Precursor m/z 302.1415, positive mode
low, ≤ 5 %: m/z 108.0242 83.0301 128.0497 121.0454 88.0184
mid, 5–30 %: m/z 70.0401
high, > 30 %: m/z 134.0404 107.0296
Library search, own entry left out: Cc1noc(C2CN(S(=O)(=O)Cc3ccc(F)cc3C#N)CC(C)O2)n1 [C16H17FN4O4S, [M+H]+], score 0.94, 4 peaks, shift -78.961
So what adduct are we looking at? [M+H]+
Write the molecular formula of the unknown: C15H16FN5O
Precursor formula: C15H17FN5O+
Record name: 4-fluoro-3-({3-hydroxy-3-[(1H-1,2,3-triazol-1-yl)methyl]pyrrolidin-1-yl}methyl)benzonitrile
What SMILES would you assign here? N#Cc1ccc(F)c(CN2CCC(O)(Cn3ccnn3)C2)c1
MS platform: Bruker timsTOF Pro 2
CE: 60 eV
Collision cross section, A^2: 162.5
